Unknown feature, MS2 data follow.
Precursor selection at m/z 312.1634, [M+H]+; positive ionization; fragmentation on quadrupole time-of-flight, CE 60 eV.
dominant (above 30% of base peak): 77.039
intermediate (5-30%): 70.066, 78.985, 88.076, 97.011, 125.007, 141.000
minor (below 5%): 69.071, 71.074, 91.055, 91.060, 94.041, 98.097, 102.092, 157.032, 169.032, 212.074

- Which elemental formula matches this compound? C16H25NO3S
- Which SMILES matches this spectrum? COCCN(CCS(=O)(=O)c1ccccc1)C1CCCC1
